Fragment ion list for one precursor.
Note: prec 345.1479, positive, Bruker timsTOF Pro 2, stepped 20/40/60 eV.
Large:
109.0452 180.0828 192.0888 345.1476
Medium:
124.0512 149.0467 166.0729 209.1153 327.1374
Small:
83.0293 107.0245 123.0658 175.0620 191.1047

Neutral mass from [M+H]+: 345.1479 - 1.0073 = 344.1406 Da.
10 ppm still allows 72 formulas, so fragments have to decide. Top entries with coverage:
C13H18F2N6O3 -0.6 ppm, 100%
C16H17FN6O2 +2.7 ppm, 100%
C16H20N6OS -3.8 ppm, 100%
Peak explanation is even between C16H17FN6O2 and C13H18F2N6O3. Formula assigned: C16H17FN6O2 (+2.7 ppm, RDBE 11).
Can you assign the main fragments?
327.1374 C16H16FN6O+, loss of water (H2O)
180.0828 C10H11FNO+, loss of C6H7N5O
166.0729 C6H8N5O+, loss of C10H10FNO
109.0452 C7H6F+, loss of C9H12N6O2; fluorobenzyl
Substructures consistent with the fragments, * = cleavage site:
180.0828 *CCNC(=O)Cc1ccc(F)cc1
166.0729 *Nc1nc2c(cnn2C)c(=O)[nH]1
109.0452 *Cc1ccc(F)cc1
The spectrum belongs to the C16H17FN6O2 compound Cn1ncc2c(=O)[nH]c(NCCNC(=O)Cc3ccc(F)cc3)nc21.
